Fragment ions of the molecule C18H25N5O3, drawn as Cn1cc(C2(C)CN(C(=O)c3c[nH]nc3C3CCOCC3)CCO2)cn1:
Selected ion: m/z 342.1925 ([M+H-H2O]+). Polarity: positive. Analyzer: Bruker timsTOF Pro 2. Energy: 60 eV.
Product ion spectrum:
Mass:
70.0660, 78.0346, 120.0815, 133.0404, 147.0922, 148.0998, 173.0722, 175.0871
rel. int.:
11, 10, 21, 17, 20, 22, 10, 100
label:
C4H8N+, C5H4N+, C8H10N+, C7H5N2O+, C9H11N2+, C9H12N2+, C10H9N2O+, C10H11N2O+
Ion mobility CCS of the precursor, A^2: 182.4
